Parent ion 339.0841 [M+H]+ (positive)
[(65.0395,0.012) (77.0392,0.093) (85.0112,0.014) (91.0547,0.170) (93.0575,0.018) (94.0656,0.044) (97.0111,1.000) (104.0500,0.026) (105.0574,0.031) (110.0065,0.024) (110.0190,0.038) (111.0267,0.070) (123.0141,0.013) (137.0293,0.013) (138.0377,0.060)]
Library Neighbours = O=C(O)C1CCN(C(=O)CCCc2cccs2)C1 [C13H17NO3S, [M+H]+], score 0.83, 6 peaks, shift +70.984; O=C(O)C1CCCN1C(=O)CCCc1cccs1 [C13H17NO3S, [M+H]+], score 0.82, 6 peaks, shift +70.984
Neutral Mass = 338.0759
Candidate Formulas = C7H20ClFN6O2S2 (+1.9 ppm), C15H18N2O3S2 (+2.8 ppm), C11H17F2N4O2PS (-2.9 ppm), C16H11FN6S (+5.4 ppm), C17H16F2O3S (-5.9 ppm); 108 CHNOPSFCl formulas within 10 ppm
Formula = C15H18N2O3S2
Fragments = 111.0267 C6H7S+, 91.0547 C7H7+, 77.0392 C6H5+
Diagnostic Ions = 77.0392 = phenyl
Groups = methoxy, sulfonamide, benzene ring, thiazole
Smiles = COc1ccc(C)cc1S(=O)(=O)NCc1nc(C2CC2)cs1
Instrument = Bruker timsTOF Pro 2
Collision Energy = 60 eV
Ccs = 177.7
